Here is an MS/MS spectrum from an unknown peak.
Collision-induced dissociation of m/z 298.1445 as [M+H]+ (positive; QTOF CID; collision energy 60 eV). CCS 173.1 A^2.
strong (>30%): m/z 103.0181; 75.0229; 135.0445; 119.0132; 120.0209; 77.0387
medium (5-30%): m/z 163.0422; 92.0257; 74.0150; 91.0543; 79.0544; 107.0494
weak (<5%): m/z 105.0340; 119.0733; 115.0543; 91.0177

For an [M+H]+ ion, the uncharged species has mass 298.1445 - 1.0073 = 297.1372 Da.
At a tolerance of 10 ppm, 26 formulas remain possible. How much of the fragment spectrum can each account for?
C15H20FNO4 -1.4 ppm, 96%
C18H19NO3 +2.5 ppm, 100%
C13H20ClN5O +5.3 ppm, 96%
C12H20N5O2P +5.9 ppm, 100%
C11H16FN7O2 +7.6 ppm, 100%
Parsimony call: C18H19NO3 (+2.5 ppm, RDBE 10) beats C12H20N5O2P, which covers the fragments equally but needs more heteroatom kinds.
Diagnostic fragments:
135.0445 C8H7O2+, loss of C10H13NO
120.0209 C7H4O2+, loss of C11H16NO
119.0132 C7H3O2+, loss of C11H17NO
103.0181 C7H3O+, loss of C11H17NO2
75.0229 C6H3+, loss of C12H17NO3
The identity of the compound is COC(=O)c1ccc(C(=O)Nc2c(C)cccc2CC)cc1, formula C18H19NO3.
